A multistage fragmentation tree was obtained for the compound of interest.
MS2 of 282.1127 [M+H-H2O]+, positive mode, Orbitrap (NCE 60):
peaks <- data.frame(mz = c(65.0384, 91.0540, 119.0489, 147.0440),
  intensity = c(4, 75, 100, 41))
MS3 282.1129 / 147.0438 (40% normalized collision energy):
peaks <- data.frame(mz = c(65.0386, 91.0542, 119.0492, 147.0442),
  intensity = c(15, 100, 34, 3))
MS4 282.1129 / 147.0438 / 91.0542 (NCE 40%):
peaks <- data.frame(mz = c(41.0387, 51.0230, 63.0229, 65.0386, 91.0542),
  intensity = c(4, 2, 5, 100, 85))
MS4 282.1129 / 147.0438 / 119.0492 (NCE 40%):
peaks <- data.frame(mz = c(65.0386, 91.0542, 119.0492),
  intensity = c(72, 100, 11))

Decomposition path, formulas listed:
C17H16NO3+, minus C8H9NO gives C9H7O2+, minus C2O2 gives C7H7+
C17H16NO3+, minus C8H9NO gives C9H7O2+, minus CO gives C8H7O+
formula	C17H17NO4
class	Phenylpropanoids and polyketides > Cinnamic acids and derivatives > Hydroxycinnamic acids and derivatives
smiles	C(=Cc1ccc(O)cc1)C(=O)NCC(O)c1ccc(O)cc1
name	N-trans-p-Coumaroyloctopamine
main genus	Solanum
